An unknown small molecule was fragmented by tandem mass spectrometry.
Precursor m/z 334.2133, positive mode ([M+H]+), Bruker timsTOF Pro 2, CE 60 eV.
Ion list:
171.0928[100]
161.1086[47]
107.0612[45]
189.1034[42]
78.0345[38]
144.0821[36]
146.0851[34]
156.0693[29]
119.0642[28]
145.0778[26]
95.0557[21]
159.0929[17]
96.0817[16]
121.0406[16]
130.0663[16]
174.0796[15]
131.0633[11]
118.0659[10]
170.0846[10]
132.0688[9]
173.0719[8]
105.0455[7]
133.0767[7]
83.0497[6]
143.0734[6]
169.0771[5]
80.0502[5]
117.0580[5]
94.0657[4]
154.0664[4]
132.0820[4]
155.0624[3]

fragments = 189.1034 C11H13N2O+; 171.0928 C11H11N2+; 161.1086 C10H13N2+; 107.0612 C6H7N2+; 78.0345 C5H4N+
formula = C18H27N3O3
groups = amide, alcohol, methoxy, aniline nitrogen, pyridine, piperidine, pyrrolidine
smiles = COCC1(O)CCN(C(=O)C2CN(c3ccccn3)CC2C)CC1
